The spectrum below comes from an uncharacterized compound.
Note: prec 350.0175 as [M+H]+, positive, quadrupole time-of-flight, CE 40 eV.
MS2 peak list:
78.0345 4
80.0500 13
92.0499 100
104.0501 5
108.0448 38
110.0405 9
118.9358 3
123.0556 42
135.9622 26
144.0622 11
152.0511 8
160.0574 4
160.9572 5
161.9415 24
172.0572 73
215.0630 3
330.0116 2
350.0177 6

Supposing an [M+H]+ ion, M works out to 350.0175 - 1.0073 = 349.0102 Da.
We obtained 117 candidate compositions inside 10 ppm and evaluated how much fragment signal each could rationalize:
C12H10ClF2N3O3S +0.8 ppm, 100%
C14H14Cl2FNO2S -1.2 ppm, 100%
C11H10F2N3O4PS +1.3 ppm, 100%
Same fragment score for C12H10ClF2N3O3S and C14H14Cl2FNO2S; reported formula C12H10ClF2N3O3S (error +0.8 ppm, RDBE 8).
Major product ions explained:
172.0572 C8H8F2NO+, loss of C4H3ClN2O2S
135.9622 C3H3ClNOS+, loss of C9H8F2N2O2
123.0556 C6H7N2O+, loss of C6H4ClF2NO2S
108.0448 C6H6NO+, loss of C6H5ClF2N2O2S
92.0499 C6H6N+, loss of C6H5ClF2N2O3S
Substructures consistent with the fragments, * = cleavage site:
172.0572 *Cc1cccnc1OCC(F)F
135.9622 *c1snc(O)c1Cl
123.0556 *NCc1cccnc1O*
92.0499 *Cc1cccnc1*
Our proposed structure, O=C(NCc1cccnc1OCC(F)F)c1snc(O)c1Cl, matches the formula C12H10ClF2N3O3S.
